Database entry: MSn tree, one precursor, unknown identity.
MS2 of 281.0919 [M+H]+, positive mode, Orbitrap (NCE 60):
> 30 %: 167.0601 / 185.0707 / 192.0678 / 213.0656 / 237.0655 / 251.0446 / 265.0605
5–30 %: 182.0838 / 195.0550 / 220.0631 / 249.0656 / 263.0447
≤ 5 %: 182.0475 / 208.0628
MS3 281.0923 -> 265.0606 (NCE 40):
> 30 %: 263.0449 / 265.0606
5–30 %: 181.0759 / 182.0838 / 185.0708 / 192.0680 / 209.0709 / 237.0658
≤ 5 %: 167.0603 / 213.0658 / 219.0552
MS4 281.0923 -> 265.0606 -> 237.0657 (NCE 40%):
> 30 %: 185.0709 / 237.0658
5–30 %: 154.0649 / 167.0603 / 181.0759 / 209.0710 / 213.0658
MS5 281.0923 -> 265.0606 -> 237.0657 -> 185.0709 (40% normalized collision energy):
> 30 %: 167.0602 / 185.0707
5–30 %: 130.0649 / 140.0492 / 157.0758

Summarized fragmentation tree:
C16H13N2O3+ -(CH4)-> C15H9N2O3+ -(CO)-> C14H9N2O2+ -(C3O)-> C11H9N2O+
Question: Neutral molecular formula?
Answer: C16H12N2O3
Question: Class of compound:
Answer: Indolonaphthyridine alkaloids
Question: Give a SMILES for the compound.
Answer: COc1c(OC)c2nccc3c4ccccc4n(c1=O)c23
Question: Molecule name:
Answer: 4,5-DIMETHOXYCANTHIN-6-ONE
Question: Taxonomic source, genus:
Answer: Picrasma
